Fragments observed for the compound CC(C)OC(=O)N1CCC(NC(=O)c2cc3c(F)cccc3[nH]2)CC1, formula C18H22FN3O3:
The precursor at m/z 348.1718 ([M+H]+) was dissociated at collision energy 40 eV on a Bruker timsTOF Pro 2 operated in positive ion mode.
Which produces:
strong (>30%): 162.0358 [C9H5FNO+]
medium (5-30%): 84.0810 [C5H10N+] 99.0559 127.0871 [C6H11N2O+] 134.0409 [C8H5FN+] 136.0566 [C8H7FN+]
weak (<5%): 82.0650 [C5H8N+] 107.0296 110.0603 [C6H8NO+] 128.0724 [C6H10NO2+] 179.0614 [C9H8FN2O+] 288.1155 [C15H15FN3O2+]
CCS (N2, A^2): 185.1
